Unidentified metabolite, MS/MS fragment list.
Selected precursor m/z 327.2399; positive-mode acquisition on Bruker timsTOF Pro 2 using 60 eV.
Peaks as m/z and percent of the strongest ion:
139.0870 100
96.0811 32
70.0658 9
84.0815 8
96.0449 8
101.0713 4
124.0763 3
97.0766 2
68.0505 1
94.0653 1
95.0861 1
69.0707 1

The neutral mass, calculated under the [M+H]+ assumption, is 327.2399 - 1.0073 = 326.2326 Da.
12 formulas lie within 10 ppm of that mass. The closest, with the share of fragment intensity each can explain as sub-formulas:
C16H30N4O3 +2.6 ppm, 100%
C14H32F2N4S +3.2 ppm, 17%
C14H27FN8 -5.1 ppm, 100%
C9H27FN10O2 +7.3 ppm, 15%
C21H30N2O -9.8 ppm, 100%
Fragment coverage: C16H30N4O3 equals C14H27FN8. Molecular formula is C16H30N4O3 (+2.6 ppm, RDBE 4).
Breaking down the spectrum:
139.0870 C7H11N2O+, loss of C9H20N2O2
101.0713 C4H9N2O+, loss of C12H22N2O2
96.0811 C6H10N+, loss of C10H21N3O3
96.0449 C5H6NO+, loss of C11H25N3O2
84.0815 C5H10N+, loss of C11H21N3O3; tetrahydropyridinium (piperidine type)
70.0658 C4H8N+, loss of C12H23N3O3
Candidate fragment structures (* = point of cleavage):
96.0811 *CN1CCC(*)CC1
84.0815 *C1CCN(*)CC1
Annotated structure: 2-(4-{[(2,2-dimethyloxan-4-yl)carbamoyl]amino}piperidin-1-yl)-N-methylacetamide (C16H30N4O3), CNC(=O)CN1CCC(NC(=O)NC2CCOC(C)(C)C2)CC1
